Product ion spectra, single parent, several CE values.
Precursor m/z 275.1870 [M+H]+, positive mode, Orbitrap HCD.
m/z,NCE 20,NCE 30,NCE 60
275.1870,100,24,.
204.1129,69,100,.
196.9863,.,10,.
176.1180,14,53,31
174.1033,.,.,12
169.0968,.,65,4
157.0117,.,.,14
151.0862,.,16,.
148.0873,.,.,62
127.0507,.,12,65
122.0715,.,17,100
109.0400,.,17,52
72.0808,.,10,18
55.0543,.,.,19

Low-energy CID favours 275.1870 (C15H23N4O+), whereas high-energy CID favours 122.0715 (C6H8N3+).
Fragments	204.1129 C11H14N3O+; 176.1180 C10H14N3+; 174.1033 C10H12N3+; 151.0862 C8H11N2O+; 148.0873 C8H10N3+; 122.0715 C6H8N3+; 72.0808 C4H10N+; 55.0543 C4H7+
Formula	C15H22N4O
Smiles	Cc1ccnc(N2CCC(C(=O)N3CCCC3)CC2)n1
